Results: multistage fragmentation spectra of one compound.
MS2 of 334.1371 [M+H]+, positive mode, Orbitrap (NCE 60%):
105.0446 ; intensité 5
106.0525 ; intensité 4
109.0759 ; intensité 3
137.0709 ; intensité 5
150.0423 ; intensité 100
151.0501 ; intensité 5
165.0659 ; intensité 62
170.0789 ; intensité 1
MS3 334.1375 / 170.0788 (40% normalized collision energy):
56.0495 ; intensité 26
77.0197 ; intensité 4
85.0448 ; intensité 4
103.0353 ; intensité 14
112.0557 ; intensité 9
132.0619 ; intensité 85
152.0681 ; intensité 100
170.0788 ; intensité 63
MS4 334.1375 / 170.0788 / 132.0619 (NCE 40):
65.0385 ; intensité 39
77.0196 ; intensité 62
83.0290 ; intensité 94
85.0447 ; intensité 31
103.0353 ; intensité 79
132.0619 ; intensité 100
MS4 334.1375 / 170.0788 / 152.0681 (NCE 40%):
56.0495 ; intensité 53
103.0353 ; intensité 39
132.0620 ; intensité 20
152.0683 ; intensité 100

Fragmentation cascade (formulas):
C14H19F3N3O3+, minus C8H8N2O2 gives C6H11F3NO+, minus FH3O gives C6H8F2N+
C14H19F3N3O3+, minus C8H8N2O2 gives C6H11F3NO+, minus H2O gives C6H9F3N+
- Which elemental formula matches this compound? C14H18F3N3O3
- Top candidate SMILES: COc1ncc(C)cc1NC(=O)N1CCC(O)(C(F)(F)F)CC1
